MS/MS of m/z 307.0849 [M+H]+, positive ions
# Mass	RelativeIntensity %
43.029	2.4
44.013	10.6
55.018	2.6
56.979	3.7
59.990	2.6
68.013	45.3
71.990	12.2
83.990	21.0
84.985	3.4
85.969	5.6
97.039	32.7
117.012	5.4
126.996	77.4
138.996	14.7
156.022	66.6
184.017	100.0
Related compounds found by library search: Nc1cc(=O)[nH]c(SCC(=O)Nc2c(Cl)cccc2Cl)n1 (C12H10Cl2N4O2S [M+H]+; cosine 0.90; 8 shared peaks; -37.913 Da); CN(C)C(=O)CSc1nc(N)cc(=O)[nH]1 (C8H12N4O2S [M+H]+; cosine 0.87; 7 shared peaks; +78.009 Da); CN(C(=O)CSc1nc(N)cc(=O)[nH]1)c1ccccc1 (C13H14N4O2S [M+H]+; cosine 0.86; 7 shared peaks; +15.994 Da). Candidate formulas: C9H18F3N2O2PS (-0.8 ppm), C8H21Cl2N4O2P (-1.0 ppm), C13H14N4O3S (-3.4 ppm); 31 CHNOPSFCl formulas within 5 ppm. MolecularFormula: C13H14N4O3S. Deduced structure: COc1cccc(NC(=O)CSc2nc(=O)cc(N)[nH]2)c1. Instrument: Orbitrap ID-X, MSn scans merged into one pseudo-MS2. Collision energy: merged NCE 15/20/40/60.
